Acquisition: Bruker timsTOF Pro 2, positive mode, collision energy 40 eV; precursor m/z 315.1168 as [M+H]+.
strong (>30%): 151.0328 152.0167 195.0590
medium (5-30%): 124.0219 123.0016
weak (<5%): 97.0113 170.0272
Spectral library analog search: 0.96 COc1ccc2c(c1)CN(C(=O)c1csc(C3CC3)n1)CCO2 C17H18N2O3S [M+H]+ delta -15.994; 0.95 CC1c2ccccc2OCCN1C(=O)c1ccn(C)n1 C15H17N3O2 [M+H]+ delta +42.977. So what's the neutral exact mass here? 314.1089. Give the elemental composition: C17H18N2O2S. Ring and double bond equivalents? 10. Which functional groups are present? amide; benzene ring; thiazole. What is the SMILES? Cc1ccc2c(c1)CN(C(=O)c1csc(C3CC3)n1)CCO2.
